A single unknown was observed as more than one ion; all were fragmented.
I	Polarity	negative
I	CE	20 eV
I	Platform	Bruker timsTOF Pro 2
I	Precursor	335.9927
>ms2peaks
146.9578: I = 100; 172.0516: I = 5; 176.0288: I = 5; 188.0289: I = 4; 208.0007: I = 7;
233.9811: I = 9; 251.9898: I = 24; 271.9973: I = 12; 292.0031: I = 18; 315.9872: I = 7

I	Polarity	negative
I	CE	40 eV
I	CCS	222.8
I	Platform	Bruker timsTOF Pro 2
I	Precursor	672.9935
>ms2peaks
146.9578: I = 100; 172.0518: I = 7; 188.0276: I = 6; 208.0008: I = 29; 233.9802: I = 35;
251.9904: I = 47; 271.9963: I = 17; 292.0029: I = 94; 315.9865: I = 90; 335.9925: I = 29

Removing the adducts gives 337.0000 from 335.9927 as [M-H]-; 337.0004 from 672.9935 as [2M-H]-.
Which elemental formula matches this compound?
C10H9F2N3O4S2
Fragmentation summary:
from the [M-H]- precursor, 315.9872 C10H7FN3O4S2-; 292.0031 C9H8F2N3O2S2-; 271.9973 C9H7FN3O2S2-; 146.9578 C4H3O2S2-
Which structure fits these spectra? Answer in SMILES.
Cc1[nH]nc(C(F)F)c1NS(=O)(=O)c1csc(C(=O)O)c1
